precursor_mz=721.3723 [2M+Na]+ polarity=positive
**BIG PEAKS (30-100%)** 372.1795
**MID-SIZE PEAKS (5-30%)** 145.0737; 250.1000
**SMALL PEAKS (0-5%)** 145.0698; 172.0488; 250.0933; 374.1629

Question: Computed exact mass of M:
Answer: 349.1903
Question: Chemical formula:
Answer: C20H23N5O
Question: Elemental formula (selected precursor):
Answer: C40H46N10NaO2+
Question: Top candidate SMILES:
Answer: Cc1cccc(CNC(=O)NC(C)c2cnn(Cc3ccccc3)c2)n1
Question: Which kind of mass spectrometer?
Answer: Bruker timsTOF Pro 2
Question: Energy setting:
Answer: 40 eV
Question: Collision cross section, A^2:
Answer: 253.9
